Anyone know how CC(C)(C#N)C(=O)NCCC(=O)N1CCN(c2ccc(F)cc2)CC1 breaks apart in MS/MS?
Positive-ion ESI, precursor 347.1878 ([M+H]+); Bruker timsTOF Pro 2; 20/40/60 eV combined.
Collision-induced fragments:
68.0499 69 C4H6N+
70.0655 51 C4H8N+
82.0655 44 C5H8N+
125.0713 490 C6H9N2O+
136.0559 61 C8H7FN+
138.0718 379 C8H9FN+
139.0796 73 C8H10FN+
167.0821 395 C8H11N2O2+
179.0981 44 C10H12FN2+
181.1141 980 C10H14FN2+
235.1251 67 C13H16FN2O+
347.1887 999 C18H24FN4O2+
Ion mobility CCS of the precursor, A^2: 175.9
